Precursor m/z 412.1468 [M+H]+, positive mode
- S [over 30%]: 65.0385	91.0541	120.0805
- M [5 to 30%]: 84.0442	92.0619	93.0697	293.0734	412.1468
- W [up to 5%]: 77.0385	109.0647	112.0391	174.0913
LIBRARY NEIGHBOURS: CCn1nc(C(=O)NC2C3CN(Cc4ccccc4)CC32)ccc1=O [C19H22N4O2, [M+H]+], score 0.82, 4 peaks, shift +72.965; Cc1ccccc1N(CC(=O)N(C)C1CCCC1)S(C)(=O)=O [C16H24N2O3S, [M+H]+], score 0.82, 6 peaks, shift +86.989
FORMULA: C22H19F2N3O3
PRECURSOR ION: C22H20F2N3O3+
FRAGMENTS: 293.0734 C14H11F2N2O3+, 120.0805 C8H10N+, 93.0697 C7H9+, 91.0541 C7H7+, 84.0442 C4H6NO+
SMILES: Cc1ccc(N2CC(C(=O)NCc3cc(-c4ccc(F)cc4F)on3)CC2=O)cc1
INSTRUMENT: Orbitrap ID-X, MSn scans merged into one pseudo-MS2
COLLISION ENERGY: stepped or merged NCE 20/30/40/60
